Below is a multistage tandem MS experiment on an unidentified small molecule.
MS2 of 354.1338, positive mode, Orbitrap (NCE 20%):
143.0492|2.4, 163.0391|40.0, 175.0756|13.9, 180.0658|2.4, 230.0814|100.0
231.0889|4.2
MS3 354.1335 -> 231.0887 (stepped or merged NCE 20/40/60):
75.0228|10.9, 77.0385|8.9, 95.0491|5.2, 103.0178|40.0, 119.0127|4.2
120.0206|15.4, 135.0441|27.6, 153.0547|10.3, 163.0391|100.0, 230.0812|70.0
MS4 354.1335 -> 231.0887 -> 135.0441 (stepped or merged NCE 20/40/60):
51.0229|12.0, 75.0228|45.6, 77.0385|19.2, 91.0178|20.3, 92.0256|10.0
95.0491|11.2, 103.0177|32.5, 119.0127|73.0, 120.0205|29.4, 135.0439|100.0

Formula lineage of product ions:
C20H20NO5+ -(C7H7O2)-> C13H13NO3+ -(C5H6NO)-> C8H7O2+
In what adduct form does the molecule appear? [M+H]+
What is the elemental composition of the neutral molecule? C20H19NO5
Molecular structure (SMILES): COC(=O)c1ccc(C(=O)NCC#CCOc2ccccc2OC)cc1
